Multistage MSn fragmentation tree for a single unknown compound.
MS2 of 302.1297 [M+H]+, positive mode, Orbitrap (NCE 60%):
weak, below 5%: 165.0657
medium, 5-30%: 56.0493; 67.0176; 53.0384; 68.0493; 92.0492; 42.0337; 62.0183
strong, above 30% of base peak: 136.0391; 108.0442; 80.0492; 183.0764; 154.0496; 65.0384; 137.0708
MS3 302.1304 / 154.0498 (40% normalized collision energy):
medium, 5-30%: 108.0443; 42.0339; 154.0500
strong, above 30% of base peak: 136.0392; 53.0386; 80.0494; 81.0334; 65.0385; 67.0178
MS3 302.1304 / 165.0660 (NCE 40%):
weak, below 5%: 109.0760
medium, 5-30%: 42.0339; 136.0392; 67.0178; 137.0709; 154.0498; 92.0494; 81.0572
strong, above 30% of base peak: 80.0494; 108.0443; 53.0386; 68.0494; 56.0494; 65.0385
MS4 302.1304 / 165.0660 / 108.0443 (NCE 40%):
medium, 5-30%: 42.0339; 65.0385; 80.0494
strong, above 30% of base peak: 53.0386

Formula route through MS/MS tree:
C16H17FN3O2+, minus C8H8FN gives C8H9N2O2+, minus C2H3NO gives C6H6NO+
1. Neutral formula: C16H16FN3O2
2. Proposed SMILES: Cc1nn(C)c(=O)c(C(=O)N2CCc3cccc(F)c32)c1C
